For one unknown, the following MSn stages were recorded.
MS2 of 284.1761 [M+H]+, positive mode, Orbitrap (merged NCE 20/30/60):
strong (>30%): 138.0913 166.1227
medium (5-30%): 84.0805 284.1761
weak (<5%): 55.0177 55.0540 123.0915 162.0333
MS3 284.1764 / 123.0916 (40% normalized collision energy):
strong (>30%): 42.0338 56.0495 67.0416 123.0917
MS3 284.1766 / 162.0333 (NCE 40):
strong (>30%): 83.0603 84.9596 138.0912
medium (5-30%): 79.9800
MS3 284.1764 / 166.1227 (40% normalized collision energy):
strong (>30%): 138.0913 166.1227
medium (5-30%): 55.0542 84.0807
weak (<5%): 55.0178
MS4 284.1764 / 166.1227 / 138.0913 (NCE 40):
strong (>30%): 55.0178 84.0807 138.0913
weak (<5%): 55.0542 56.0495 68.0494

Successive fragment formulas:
C17H22N3O+, minus C7H6N2 gives C10H16NO+, minus C2H4 gives C8H12NO+
FORMULA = C17H21N3O
SMILES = O=C(C1CCC1)N1CCCC1Cn1cnc2ccccc21
